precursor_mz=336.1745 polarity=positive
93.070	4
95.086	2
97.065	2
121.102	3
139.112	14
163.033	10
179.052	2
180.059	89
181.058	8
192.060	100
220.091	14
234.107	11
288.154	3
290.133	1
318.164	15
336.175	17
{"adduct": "[M+H]+", "neutral_mass": "335.1667", "formula": "C17H25N3O2S", "smiles": "Cc1sc2ncnc(NCC(C)(C)C3(O)CCCOC3)c2c1C", "instrument": "Bruker timsTOF Pro 2", "collision_energy": "40 eV", "ccs": "180.9"}
